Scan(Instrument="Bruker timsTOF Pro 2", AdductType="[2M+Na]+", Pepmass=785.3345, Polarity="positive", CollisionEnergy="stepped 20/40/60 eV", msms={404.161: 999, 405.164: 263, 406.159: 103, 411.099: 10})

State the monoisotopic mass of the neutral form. 381.1722
Molecular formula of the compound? C18H27N3O4S
